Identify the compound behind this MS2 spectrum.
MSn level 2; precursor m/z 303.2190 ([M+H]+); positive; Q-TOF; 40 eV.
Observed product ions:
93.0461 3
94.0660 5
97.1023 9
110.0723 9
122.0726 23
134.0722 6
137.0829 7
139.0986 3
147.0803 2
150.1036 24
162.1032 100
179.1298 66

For [M+H]+ the neutral molecule weighs 303.2190 - 1.0073 = 302.2117.
At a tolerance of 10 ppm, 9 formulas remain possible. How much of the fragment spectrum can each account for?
C14H27FN4O2 -0.3 ppm, 99%
C15H31N2O2P -2.0 ppm, 99%
C16H31ClN2O -2.5 ppm, 97%
C17H26N4O +3.5 ppm, 100%
Fragments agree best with C17H26N4O, which has 7 rings plus double bonds and a +3.5 ppm error.
Interpretation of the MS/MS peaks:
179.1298 C9H15N4+, loss of C8H12O
162.1032 C9H12N3+, loss of C8H15NO
150.1036 C8H12N3+, loss of C9H15NO
137.0829 C6H9N4+, loss of C11H18O
134.0722 C7H8N3+, loss of C10H19NO
122.0726 C6H8N3+, loss of C11H19NO
110.0723 C5H8N3+, loss of C12H19NO
97.1023 C7H13+, loss of C10H14N4O
94.0660 C6H8N+, loss of C11H19N3O
Confirmed: O=C(CC1CCCCC1)NCc1nnc(C2CC2)n1C1CC1 (C17H26N4O).
